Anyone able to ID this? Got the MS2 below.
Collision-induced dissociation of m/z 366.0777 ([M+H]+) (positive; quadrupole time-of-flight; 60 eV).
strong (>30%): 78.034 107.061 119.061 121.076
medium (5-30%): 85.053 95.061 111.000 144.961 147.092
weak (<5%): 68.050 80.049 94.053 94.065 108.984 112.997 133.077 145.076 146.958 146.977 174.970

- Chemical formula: C17H17Cl2N3O2
- Identify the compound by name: 2-(2,4-dichlorophenoxy)-1-[4-(pyridin-2-yl)piperazin-1-yl]ethan-1-one
- Which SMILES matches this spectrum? O=C(COc1ccc(Cl)cc1Cl)N1CCN(c2ccccn2)CC1
